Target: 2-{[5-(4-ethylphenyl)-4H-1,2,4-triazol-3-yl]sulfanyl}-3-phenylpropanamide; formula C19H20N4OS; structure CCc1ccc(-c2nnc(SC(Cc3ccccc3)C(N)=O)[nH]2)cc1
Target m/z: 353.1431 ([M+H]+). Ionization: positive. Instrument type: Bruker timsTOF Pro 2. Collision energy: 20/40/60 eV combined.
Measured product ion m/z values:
77.0390 3 = C6H5+
91.0550 18 = C7H7+
103.0551 8 = C8H7+
104.0624 3 = C8H8+
105.0706 4 = C8H9+
116.0508 2
117.0582 7
120.0819 2 = C8H10N+
132.0819 45 = C9H10N+
135.0272 12 = C8H7S+
174.1035 3 = C10H12N3+
178.0446 2 = C8H8N3S+
204.0596 4 = C10H10N3S+
206.0749 11 = C10H12N3S+
274.1341 4
308.1222 100 = C18H18N3S+
310.1204 7
336.1170 30 = C19H18N3OS+
338.1145 2
353.1437 20 = C19H21N4OS+
